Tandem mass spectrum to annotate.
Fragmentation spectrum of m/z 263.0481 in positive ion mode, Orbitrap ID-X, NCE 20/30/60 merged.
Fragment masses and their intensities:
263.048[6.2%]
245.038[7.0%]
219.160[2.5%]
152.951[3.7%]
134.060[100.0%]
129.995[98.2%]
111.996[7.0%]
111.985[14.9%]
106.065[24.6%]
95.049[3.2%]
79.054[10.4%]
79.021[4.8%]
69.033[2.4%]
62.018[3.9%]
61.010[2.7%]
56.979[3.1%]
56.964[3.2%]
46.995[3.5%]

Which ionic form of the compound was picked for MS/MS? [M+H]+
What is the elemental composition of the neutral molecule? C12H10N2O3S
SMILES: Cc1cc(NC(=O)c2cscn2)ccc1C(=O)O
